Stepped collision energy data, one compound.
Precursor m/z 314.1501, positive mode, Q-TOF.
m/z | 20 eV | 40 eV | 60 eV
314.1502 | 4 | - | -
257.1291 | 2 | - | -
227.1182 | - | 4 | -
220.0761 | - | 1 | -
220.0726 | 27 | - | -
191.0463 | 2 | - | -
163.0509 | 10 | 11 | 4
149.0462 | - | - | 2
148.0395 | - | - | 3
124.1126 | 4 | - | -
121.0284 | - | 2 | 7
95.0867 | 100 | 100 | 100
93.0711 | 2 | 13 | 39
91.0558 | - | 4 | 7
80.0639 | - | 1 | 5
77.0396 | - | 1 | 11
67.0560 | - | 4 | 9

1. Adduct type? [M+H]+
2. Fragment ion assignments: 220.0726 C10H10N3O3+; 163.0509 C8H7N2O2+; 95.0867 C7H11+; 93.0711 C7H9+; 77.0396 C6H5+
3. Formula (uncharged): C17H19N3O3
4. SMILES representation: c1cc2c(cc1-c1noc(CNC3CCCC4CC43)n1)OCO2
